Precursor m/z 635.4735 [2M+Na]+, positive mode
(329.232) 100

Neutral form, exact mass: 306.2420. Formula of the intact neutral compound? C17H30N4O. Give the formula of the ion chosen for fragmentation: C34H60N8NaO2+. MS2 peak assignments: 329.232 C17H30N4NaO+. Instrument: Bruker timsTOF Pro 2. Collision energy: 40 eV. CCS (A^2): 250.2.
